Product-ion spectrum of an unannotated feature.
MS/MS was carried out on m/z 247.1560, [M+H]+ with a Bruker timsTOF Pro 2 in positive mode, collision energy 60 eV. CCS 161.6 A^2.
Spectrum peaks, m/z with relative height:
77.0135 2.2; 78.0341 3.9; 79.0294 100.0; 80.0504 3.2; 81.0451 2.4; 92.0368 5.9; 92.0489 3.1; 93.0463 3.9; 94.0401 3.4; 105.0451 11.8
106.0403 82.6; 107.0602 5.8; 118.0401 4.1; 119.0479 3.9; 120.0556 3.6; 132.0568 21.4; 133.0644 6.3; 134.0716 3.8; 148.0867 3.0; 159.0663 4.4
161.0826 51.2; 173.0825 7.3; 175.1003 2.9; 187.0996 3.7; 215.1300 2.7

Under [M+H]+, neutral M equals 247.1560 - 1.0073 = 246.1487 Da.
10 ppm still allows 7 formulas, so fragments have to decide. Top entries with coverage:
C13H18N4O +2.7 ppm, 100%
C11H23N2O2P -4.0 ppm, 56%
C12H23ClN2O -4.7 ppm, 52%
On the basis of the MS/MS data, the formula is C13H18N4O (+2.7 ppm; 7 rings and double bonds).
What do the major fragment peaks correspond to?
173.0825 C9H9N4+, loss of C4H10O
161.0826 C8H9N4+, loss of C5H10O
132.0568 C7H6N3+, loss of C6H13NO
106.0403 C5H4N3+, loss of C8H15NO
105.0451 C6H5N2+, loss of C7H14N2O
Portions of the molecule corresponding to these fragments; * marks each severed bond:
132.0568 *c1cc(C#N)nc(CC)n1
106.0403 *c1cc(C#N)nc(*)n1
105.0451 *c1cc(*)nc(CC)n1
Our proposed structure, CCc1nc(C#N)cc(N2CCC(OC)CC2)n1, matches the formula C13H18N4O.
